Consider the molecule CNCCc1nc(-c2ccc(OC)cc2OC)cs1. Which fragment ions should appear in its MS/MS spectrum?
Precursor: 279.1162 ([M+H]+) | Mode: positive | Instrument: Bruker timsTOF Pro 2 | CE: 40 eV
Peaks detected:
Peak m/z & I(rel) \\
151.0214 & 0.07 \\
151.0758 & 0.15 \\
152.0292 & 0.07 \\
164.0294 & 0.29 \\
165.0009 & 0.34 \\
178.0327 & 0.14 \\
180.0243 & 0.67 \\
188.0712 & 0.11 \\
192.0484 & 0.08 \\
195.0479 & 0.31 \\
221.0510 & 1.00 \\
236.0746 & 0.19 \\
